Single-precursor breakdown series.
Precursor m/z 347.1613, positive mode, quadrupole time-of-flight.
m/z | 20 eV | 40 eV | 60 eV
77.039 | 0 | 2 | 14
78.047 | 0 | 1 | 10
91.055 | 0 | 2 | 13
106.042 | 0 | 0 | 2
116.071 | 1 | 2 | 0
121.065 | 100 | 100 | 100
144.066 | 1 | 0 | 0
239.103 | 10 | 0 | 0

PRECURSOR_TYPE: [M+H]+
Major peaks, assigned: 121.065 C8H9O+; 91.055 C7H7+; 78.047 C6H6+; 77.039 C6H5+
Best-fit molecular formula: C18H22N2O5
Translate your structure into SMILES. COc1ccc(CN2CC(C(=O)OCC3CCNC3=O)CC2=O)cc1
